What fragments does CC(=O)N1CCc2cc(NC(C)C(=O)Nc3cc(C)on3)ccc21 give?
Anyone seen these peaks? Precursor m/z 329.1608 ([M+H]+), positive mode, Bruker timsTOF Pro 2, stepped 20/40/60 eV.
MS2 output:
Mz = { 118.066, 119.074, 133.077, 134.084, 144.082, 159.093, 160.100, 161.108, 176.095, 203.119, 231.114, 329.161 };
int = { 65, 141, 362, 712, 45, 39, 33, 106, 647, 999, 117, 51 };
ann = ["C8H8N+", "C8H9N+", "C8H9N2+", "C8H10N2+", "C10H10N+", "C10H11N2+", "C10H12N2+", "C10H13N2+", "C10H12N2O+", "C12H15N2O+", "C13H15N2O2+", "C17H21N4O3+"]
CCS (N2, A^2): 182.6
